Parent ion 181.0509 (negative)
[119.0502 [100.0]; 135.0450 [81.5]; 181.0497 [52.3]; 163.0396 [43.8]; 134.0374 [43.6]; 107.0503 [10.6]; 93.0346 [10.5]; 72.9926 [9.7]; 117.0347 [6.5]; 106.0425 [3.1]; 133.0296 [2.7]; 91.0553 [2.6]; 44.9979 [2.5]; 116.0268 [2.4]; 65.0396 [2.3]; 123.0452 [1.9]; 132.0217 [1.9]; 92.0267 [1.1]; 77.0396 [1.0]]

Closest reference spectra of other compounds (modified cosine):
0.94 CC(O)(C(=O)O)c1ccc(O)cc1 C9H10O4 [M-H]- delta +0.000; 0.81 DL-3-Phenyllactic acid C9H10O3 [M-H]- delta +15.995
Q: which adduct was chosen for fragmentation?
[M-H]-
Candidate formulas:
C9H10O4 (+1.5 ppm), C7H12F2OS (+2.7 ppm), C6H11FO5 (-4.8 ppm)
Empirical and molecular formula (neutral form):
C9H10O4
MS2 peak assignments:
163.0396 C9H7O3-; 135.0450 C8H7O2-; 119.0502 C8H7O-; 117.0347 C8H5O-; 107.0503 C7H7O-; 106.0425 C7H6O-; 93.0346 C6H5O-; 72.9926 C2HO3-
Class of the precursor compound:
Phenylpropanoids and polyketides > Phenylpropanoic acids
Predicted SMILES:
O=C(O)C(O)Cc1ccc(O)cc1
What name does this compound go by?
(+-)-3-(4-Hydroxyphenyl)lactic acid
Anyone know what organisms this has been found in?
Homo sapiens
Instrument:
Orbitrap ID-X, MSn scans merged into one pseudo-MS2
Energy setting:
NCE 20/30/40/60 merged
